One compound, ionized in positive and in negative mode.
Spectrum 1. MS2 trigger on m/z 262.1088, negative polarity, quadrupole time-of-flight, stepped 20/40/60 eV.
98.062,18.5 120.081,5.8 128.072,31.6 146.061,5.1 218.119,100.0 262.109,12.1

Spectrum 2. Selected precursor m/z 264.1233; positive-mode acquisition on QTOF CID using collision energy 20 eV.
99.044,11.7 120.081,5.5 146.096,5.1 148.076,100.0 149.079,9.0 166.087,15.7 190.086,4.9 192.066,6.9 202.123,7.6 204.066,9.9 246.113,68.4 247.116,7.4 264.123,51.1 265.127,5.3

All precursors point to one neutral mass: 263.1161 from 262.1088 as [M-H]-; 263.1160 from 264.1233 as [M+H]+.
Question: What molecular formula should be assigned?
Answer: C14H17NO4
Question: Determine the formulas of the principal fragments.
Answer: from the [M-H]- precursor, 218.119 C13H16NO2-, 146.061 C9H8NO-, 128.072 C6H10NO2-, 120.081 C8H10N-, 98.062 C5H8NO-
Question: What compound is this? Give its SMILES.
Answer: Cc1c(C(=O)O)cccc1N(C)C(=O)C1CCOC1
